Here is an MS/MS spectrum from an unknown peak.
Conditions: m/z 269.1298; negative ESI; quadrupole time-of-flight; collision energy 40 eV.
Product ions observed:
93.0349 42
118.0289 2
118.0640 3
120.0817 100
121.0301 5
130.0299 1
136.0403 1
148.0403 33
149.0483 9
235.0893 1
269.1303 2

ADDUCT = [M-H]-
FORMULA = C16H18N2O2
NAME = 2-hydroxy-N-[2-methyl-2-(pyridin-4-yl)propyl]benzamide
SMILES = CC(C)(CNC(=O)c1ccccc1O)c1ccncc1
